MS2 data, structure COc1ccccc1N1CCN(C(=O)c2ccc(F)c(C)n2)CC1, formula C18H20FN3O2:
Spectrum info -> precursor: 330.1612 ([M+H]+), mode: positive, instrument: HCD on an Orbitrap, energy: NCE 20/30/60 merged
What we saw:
128.0505, 100
181.0771, 97 C9H10FN2O+
330.1608, 82 C18H21FN3O2+
207.0928, 44 C11H12FN2O+
287.1192, 42 C16H16FN2O2+
156.0454, 26
137.0509, 16 C7H6FN2+
150.0912, 13 C9H12NO+
